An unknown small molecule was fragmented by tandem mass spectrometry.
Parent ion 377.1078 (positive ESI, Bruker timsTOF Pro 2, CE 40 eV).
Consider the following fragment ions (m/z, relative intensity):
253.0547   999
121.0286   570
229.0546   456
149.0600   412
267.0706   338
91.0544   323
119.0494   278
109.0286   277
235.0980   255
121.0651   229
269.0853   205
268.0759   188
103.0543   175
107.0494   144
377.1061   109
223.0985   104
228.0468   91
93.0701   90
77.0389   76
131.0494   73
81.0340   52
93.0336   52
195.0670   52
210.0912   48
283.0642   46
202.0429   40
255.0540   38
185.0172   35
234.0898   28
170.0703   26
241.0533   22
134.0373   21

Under [M+H]+, neutral M equals 377.1078 - 1.0073 = 376.1005 Da.
Formula: C20H16N4O2S, +3.0 ppm, RDBE 15 (one of 147 candidates at 10 ppm).
Main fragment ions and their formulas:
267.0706 C14H11N4S+, loss of C6H6O2
253.0547 C13H9N4S+, loss of C7H8O2
229.0546 C11H9N4S+, loss of C9H8O2
149.0600 C9H9O2+, loss of C11H8N4S
121.0286 C7H5O2+, loss of C13H12N4S
119.0494 C8H7O+, loss of C12H10N4OS
91.0544 C7H7+, loss of C13H10N4O2S
Each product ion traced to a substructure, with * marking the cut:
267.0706 *CC(*)CSc1ncnc2c1cnn2-c1ccccc1
253.0547 *C(*)CSc1ncnc2c1cnn2-c1ccccc1
229.0546 *Sc1ncnc2c1cnn2-c1ccccc1
149.0600 *CC1COc2ccccc2O1
Spectrum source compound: c1ccc(-n2ncc3c(SCC4COc5ccccc5O4)ncnc32)cc1, C20H16N4O2S.
